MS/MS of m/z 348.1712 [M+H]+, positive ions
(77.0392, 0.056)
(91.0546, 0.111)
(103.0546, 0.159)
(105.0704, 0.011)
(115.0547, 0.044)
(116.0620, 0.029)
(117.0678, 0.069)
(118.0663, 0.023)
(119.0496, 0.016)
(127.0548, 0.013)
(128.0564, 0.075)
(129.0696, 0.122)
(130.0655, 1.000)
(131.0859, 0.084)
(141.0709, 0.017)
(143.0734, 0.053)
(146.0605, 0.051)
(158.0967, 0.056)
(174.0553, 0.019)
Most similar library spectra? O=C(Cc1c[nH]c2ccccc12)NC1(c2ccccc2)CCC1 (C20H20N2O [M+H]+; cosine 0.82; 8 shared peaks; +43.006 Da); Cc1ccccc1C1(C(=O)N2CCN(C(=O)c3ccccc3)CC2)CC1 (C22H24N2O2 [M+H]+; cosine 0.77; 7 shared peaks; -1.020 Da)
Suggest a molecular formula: C21H21N3O2
Which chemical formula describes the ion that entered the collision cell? C21H22N3O2+
Fragmentation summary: 131.0859 C10H11+; 130.0655 C9H8N+; 129.0696 C10H9+; 103.0546 C8H7+; 91.0546 C7H7+
Class-specific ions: 91.0546 = benzyl/tropylium, 77.0392 = phenyl
Which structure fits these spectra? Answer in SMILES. O=C(NCc1cccc2cc[nH]c12)N1CCC2(C1)OCc1ccccc12
Instrument: Bruker timsTOF Pro 2
Which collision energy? 60 eV
CCS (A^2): 188.5
